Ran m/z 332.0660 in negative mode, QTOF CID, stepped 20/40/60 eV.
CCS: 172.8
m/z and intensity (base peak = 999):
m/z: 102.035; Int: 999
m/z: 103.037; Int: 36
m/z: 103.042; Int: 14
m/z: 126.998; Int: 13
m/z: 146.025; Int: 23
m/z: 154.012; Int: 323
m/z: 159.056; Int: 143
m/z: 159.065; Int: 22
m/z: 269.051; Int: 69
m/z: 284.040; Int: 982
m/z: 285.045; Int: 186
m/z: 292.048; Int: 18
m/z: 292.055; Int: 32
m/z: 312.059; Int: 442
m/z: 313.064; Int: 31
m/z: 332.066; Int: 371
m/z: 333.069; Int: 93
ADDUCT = [M-H]-
NEUTRAL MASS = 333.0725
CANDIDATE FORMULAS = C16H10F3N3O2 (+2.3 ppm), C13H12ClN7O2 (-2.5 ppm), C8H14F3N5O4S (+4.3 ppm), C11H17ClN5O3P (-7.4 ppm), C19H7N7 (-9.1 ppm); 82 CHNOPSFCl formulas within 10 ppm
FORMULA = C16H10F3N3O2
SMILES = Cn1nc(C(=O)Nc2ccc(F)c(F)c2F)c2ccccc2c1=O
